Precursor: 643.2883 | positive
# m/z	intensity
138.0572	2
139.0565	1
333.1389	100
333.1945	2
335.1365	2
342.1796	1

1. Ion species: [2M+Na]+
2. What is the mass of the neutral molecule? 310.1493
3. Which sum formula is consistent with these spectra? C16H20F2N2O2
4. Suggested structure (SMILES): CNC(=O)N1C2CCC1CC(O)(Cc1ccc(F)cc1F)C2
5. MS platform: Bruker timsTOF Pro 2
6. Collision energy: 60 eV
7. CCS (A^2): 245.8
